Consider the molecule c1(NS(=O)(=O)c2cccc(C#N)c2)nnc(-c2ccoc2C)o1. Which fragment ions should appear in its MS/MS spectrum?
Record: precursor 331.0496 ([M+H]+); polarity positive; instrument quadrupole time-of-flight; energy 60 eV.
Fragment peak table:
109.029	100
102.034	57	C7H4N+
124.040	33
121.040	32	C6H5N2O+
136.051	31	C6H6N3O+
107.037	24
106.029	23
125.016	23
108.044	20
122.047	20	C6H6N2O+
115.087	16
164.045	15	C7H6N3O2+
